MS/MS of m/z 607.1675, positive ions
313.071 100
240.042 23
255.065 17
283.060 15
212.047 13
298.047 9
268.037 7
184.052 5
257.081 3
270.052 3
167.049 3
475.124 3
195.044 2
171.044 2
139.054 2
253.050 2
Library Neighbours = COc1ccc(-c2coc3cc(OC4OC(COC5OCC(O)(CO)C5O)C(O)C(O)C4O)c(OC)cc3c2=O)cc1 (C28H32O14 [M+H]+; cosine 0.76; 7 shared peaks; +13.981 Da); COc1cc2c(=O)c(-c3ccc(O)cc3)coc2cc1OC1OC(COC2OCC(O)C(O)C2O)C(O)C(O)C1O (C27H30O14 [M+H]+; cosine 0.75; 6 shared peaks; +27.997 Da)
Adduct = [M+H]+
Formula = C28H30O15
Precursor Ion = C28H31O15+
Fragments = 313.071 C17H13O6+; 283.060 C16H11O5+; 255.065 C15H11O4+
Smiles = COc1cc2c(=O)c(-c3ccc4c(c3)OCO4)coc2cc1OC1OC(COC2OCC(O)(CO)C2O)C(O)C(O)C1O
Instrument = Orbitrap ID-X, MSn scans merged into one pseudo-MS2
Collision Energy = NCE 15/20/40/60 merged
